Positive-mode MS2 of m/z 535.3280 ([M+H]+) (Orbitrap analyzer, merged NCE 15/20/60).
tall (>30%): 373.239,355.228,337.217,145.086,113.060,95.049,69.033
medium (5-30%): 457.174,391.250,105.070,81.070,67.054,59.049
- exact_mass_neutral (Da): 534.3193
- Formula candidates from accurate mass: C30H46O8 (+2.7 ppm), C29H47FN4S2 (-3.5 ppm), C29H39FN8O (-4.4 ppm); 85 CHNOPSFCl formulas within 5 ppm
- What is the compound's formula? C30H46O8
- Determine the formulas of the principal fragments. 373.239 C23H33O4+, 355.228 C23H31O3+, 337.217 C23H29O2+, 145.086 C7H13O3+, 113.060 C6H9O2+, 105.070 C8H9+, 95.049 C6H7O+, 69.033 C4H5O+
- Pathway/superclass/class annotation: Terpenoids > Steroids
- Tentative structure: COC1CC(OC2CCC3(C)C4CCC5(C)C(C6=CC(=O)OC6)CCC5(O)C4CCC3(O)C2)OC(C)C1O
- Substance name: Periplocymarin
- Which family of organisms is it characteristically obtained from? Apocynaceae
